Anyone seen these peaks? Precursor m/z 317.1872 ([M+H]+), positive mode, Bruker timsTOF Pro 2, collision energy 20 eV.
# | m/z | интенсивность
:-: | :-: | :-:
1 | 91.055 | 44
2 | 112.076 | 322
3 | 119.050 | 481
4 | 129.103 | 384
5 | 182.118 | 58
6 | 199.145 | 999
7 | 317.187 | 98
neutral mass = 316.1787
precursor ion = C18H25N2O3+
fragments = 199.145 C10H19N2O2+; 129.103 C6H13N2O+; 119.050 C8H7O+
diagnostic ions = 91.055 = benzyl/tropylium
formula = C18H24N2O3
rdbe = 8
groups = amide, benzene ring, piperidine
smiles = CC(C)C(=O)N1CCC(C(=O)NC2COc3ccccc32)CC1
